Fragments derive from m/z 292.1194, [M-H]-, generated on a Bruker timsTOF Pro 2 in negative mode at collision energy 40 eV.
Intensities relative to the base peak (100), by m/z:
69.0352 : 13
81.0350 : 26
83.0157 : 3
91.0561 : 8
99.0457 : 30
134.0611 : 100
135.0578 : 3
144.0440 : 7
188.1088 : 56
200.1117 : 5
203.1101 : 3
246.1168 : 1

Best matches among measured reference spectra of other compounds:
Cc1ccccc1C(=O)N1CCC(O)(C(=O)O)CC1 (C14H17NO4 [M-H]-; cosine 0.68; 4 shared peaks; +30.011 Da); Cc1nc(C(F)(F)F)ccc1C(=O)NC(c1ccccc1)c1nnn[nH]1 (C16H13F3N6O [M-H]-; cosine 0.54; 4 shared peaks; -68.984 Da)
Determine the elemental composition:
C15H19NO5
Major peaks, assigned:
188.1088 C12H14NO-; 144.0440 C9H6NO-; 134.0611 C8H8NO-; 99.0457 C5H7O2-; 91.0561 C7H7-; 81.0350 C5H5O-; 69.0352 C4H5O-
Anyone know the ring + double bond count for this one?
7
SMILES:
OC(=O)c1cccc(C(=O)NCC2(CO)CCOC2)c1C
